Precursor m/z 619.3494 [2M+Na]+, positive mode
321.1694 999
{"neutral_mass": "298.1794", "formula": "C17H22N4O", "fragments": "321.1694 C17H22N4NaO+", "instrument": "Bruker timsTOF Pro 2", "collision_energy": "stepped 20/40/60 eV", "ccs": "259.2"}
